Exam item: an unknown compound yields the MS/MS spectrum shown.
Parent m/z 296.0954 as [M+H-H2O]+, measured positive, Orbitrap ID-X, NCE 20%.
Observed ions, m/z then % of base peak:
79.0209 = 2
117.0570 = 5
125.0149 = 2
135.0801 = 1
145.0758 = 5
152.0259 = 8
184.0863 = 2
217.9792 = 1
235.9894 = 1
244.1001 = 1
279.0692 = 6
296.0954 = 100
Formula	C17H16ClN3O
Smiles	NCC(O)(c1ccc(Cl)cc1)c1ccc(-c2cn[nH]c2)cc1
